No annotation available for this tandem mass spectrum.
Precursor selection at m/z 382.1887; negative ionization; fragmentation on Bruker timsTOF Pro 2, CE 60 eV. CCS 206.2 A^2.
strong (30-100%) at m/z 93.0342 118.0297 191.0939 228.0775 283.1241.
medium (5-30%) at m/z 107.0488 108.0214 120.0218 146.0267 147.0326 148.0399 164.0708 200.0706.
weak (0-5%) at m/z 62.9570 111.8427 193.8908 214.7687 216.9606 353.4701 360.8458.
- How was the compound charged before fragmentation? [M-H]-
- Write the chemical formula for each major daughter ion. 228.0775 C12H10N3O2-, 191.0939 C9H11N4O-, 148.0399 C8H6NO2-, 120.0218 C5H2N3O-, 118.0297 C7H4NO-, 108.0214 C4H2N3O-, 107.0488 C7H7O-, 93.0342 C6H5O-
- m/z 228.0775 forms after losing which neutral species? C8H14N2O
- What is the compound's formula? C20H25N5O3
- Deduced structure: COc1ccc(C(=O)Nc2c[nH]nc2C2CCCN(C(=O)NC3CC3)C2)cc1
